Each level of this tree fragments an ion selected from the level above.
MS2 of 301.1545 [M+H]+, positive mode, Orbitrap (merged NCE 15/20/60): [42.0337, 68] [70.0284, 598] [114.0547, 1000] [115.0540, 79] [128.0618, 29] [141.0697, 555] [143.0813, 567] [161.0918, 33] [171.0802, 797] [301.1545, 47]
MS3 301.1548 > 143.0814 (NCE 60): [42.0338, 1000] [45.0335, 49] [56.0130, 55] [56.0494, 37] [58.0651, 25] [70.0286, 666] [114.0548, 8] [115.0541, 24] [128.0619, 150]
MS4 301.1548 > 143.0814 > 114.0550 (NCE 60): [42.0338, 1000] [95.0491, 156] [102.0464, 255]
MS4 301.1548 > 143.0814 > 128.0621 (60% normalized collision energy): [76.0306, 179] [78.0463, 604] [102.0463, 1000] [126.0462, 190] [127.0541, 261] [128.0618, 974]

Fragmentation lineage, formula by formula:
C17H21N2O3+ -(C11H10O)-> C6H11N2O2+ -(CH3N)-> C5H8NO2+
FORMULA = C17H20N2O3
SMILES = O1CCN(C(=O)NCc2c(OC)ccc3ccccc23)CC1
